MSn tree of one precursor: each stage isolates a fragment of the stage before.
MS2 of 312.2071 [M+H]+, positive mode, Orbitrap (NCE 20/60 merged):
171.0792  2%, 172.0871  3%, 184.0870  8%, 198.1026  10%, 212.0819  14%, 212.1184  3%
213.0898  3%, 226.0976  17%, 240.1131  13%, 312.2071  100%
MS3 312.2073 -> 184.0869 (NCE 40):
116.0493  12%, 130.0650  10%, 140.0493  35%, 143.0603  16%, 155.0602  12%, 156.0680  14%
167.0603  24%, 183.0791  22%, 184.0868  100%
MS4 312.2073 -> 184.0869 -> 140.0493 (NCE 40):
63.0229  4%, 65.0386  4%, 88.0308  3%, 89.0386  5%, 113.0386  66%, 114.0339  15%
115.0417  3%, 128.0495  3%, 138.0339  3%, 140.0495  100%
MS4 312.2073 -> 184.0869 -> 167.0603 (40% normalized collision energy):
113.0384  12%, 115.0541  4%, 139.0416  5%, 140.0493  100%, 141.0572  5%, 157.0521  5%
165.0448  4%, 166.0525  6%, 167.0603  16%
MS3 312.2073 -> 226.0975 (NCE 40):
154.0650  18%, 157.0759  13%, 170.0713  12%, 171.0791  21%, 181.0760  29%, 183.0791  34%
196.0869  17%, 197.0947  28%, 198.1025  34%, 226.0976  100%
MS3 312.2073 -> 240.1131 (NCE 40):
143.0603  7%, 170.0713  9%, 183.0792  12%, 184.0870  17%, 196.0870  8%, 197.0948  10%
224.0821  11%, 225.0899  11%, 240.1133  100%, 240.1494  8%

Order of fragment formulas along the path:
C19H26N3O+ -(C8H16O)-> C11H10N3+ -(CH4N2)-> C10H6N+
C19H26N3O+ -(C8H16O)-> C11H10N3+ -(H3N)-> C11H7N2+
C19H26N3O+ -(C6H14)-> C13H12N3O+
C19H26N3O+ -(C5H12)-> C14H14N3O+
formula: C19H25N3O
smiles: CCCCCc1nc(N)c(C#N)c(-c2ccco2)c1CCCC
